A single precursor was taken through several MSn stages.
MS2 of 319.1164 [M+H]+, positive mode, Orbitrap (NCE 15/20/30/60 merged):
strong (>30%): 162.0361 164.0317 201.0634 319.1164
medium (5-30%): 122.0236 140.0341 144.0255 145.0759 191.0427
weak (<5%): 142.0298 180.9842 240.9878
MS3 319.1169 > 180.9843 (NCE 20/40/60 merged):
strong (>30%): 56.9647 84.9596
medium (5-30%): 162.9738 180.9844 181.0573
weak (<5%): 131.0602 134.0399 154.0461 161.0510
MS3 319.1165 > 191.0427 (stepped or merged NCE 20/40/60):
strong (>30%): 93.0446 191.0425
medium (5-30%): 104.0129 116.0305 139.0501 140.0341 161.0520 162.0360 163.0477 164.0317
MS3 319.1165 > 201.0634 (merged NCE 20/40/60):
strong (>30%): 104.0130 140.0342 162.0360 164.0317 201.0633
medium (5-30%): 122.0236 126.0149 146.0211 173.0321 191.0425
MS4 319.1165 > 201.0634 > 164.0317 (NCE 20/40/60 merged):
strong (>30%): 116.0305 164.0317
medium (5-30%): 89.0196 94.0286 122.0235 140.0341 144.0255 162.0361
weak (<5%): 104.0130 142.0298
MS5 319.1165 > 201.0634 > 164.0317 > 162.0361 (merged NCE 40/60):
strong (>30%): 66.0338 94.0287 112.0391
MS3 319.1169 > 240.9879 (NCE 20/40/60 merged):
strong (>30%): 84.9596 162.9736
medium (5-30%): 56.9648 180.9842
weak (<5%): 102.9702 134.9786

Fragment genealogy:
C16H14F3N4+ -(C7H6N2)-> C9H8F3N2+ -(FH4N)-> C9H4F2N+
Proposed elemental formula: C16H13F3N4
Structural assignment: FC(F)(F)c1cccc(N2CC(n3cnc4ccccc43)C2)n1
